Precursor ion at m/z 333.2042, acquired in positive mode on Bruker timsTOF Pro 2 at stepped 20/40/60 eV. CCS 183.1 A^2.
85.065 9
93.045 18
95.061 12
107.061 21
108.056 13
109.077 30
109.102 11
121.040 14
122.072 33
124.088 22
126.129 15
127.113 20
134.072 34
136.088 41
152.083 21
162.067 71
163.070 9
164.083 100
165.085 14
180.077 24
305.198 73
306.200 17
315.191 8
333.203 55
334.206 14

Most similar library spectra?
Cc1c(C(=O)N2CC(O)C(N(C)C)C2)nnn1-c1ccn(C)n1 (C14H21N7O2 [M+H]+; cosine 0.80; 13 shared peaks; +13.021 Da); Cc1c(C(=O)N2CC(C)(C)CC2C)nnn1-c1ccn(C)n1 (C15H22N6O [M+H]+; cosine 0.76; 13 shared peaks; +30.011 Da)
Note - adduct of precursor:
[M+H]+
What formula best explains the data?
C16H24N6O2
Precursor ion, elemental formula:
C16H25N6O2+
Functional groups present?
amide; alcohol; pyrrolidine; pyrazole
Output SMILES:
Cc1c(C(=O)N2CCCC2(C)CCCO)nnn1-c1ccn(C)n1
